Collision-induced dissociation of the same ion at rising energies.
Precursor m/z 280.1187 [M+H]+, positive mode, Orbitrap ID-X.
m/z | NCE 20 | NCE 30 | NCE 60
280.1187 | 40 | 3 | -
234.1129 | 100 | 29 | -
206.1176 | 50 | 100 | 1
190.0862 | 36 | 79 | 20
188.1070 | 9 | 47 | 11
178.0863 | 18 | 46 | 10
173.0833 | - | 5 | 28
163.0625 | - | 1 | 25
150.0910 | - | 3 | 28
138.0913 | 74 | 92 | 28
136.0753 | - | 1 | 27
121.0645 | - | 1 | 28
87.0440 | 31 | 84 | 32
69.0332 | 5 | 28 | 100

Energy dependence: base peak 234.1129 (C13H16NO3+) at low CE -> 69.0332 (C4H5O+) at high CE.
FORMULA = C14H17NO5
SMILES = c1cc(C)c(O)c(C)c1NC(=O)C1CCC(C(=O)O)O1
